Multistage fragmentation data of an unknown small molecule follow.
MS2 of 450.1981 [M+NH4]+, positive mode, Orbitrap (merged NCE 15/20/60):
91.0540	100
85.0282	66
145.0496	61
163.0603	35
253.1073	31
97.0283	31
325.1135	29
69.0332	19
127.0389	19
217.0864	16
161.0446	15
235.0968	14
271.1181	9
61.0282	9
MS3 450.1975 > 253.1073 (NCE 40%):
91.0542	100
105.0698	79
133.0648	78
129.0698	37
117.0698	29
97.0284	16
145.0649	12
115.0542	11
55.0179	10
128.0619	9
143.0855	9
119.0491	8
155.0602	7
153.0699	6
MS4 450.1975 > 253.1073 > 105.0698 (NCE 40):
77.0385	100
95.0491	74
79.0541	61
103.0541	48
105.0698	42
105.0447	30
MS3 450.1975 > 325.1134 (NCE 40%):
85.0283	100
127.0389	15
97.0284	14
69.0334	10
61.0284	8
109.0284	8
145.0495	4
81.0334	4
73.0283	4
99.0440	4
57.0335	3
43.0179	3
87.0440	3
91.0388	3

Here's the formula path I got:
C19H32NO11+ -(C6H15NO6)-> C13H17O5+ -(C5H8O5)-> C8H9+
C19H32NO11+ -(C7H11NO)-> C12H21O10+
FORMULA: C19H28O11
CLASS: Organic oxygen compounds > Organooxygen compounds > Carbohydrates and carbohydrate conjugates
SMILES: OCC1OC(OCC2OC(OCc3ccccc3)C(O)C(O)C2O)C(O)C(O)C1O
NAME: Benzyl gentiobioside
MAIN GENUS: Prunus
